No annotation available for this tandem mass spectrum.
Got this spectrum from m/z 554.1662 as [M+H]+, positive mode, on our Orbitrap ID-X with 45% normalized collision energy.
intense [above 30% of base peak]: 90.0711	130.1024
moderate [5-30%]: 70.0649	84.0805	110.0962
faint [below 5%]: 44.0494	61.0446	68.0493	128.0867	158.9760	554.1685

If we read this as [M+H]+, the neutral should be 554.1662 - 1.0073 = 553.1589 Da.
Even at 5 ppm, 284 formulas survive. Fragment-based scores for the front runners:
C13H28F5N7O9S 0.0 ppm, 100%
C17H32FN3O14S 0.0 ppm, 100%
C31H30Cl2FNO3 +0.4 ppm, 100%
No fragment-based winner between C31H30Cl2FNO3 and C13H28F5N7O9S; C31H30Cl2FNO3 is assigned (+0.4 ppm, RDBE 16).
Major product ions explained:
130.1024 C7H13FN+, loss of C24H18Cl2O3
110.0962 C7H12N+, loss of C24H19Cl2FO3
90.0711 C4H9FN+, loss of C27H22Cl2O3
84.0805 C5H10N+, loss of C26H21Cl2FO3
70.0649 C4H8N+, loss of C27H23Cl2FO3; pyrrolinium (proline/pyrrolidine immonium)
Likely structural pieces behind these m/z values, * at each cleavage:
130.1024 *C1CCN(CCCF)C1
110.0962 *CCCN1CCC(*)C1
84.0805 *CN1CCC(*)C1
70.0649 *C1CCN(*)C1
Answer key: Amcenestrant (C31H30Cl2FNO3); SMILES C1(Oc2ccc(C3=C(c4ccc(Cl)cc4Cl)CCCc4cc(C(=O)O)ccc43)cc2)CCN(CCCF)C1
